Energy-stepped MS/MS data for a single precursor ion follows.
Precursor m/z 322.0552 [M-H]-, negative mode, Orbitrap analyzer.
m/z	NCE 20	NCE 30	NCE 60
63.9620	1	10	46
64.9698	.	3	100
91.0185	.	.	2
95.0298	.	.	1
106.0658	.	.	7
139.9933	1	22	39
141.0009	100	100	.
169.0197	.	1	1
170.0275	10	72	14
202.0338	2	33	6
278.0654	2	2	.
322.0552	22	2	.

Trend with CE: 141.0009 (C6H5O2S-) dominant early, 64.9698 (HO2S-) dominant late.
Write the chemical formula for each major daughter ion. 202.0338 C8H9FNO2S-, 170.0275 C7H8NO2S-, 141.0009 C6H5O2S-, 139.9933 C6H4O2S-, 64.9698 HO2S-, 63.9620 O2S-
Write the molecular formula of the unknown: C15H14FNO4S
Resolved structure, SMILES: C(c1ccc(F)cc1)N(C)S(=O)(=O)c1ccc(C(=O)O)cc1
